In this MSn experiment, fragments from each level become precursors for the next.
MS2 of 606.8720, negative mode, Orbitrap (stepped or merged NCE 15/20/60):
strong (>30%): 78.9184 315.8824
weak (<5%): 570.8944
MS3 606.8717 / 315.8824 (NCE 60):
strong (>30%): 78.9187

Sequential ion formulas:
C16H8Br2ClF6N6O-, minus C9H4ClF6NO gives C7H4Br2N5-
- Which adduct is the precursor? [M+Cl]-
- Empirical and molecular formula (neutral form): C16H8Br2F6N6O
- Structure, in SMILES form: O=C(Nc1cc(C(F)(F)F)cc(C(F)(F)F)c1)Nc1c(Br)cc(Br)cc1-c1nn[nH]n1
